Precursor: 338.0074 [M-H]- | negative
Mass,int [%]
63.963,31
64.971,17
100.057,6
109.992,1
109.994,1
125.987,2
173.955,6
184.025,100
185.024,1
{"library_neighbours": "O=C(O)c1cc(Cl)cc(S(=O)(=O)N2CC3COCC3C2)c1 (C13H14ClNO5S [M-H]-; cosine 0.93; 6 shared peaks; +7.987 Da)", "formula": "C12H12ClF2NO4S", "precursor_ion": "C12H11ClF2NO4S-", "fragments": "184.025 C5H8F2NO2S-, 173.955 C6H3ClO2S-, 100.057 C5H7FN-, 64.971 HO2S-, 63.963 O2S-", "groups": "carboxylic acid; sulfonamide; benzene ring; aryl chloride", "smiles": "O=C(O)c1cc(Cl)cc(S(=O)(=O)N(CC(F)F)C2CC2)c1", "instrument": "Bruker timsTOF Pro 2", "collision_energy": "40 eV", "ccs": "170.0"}
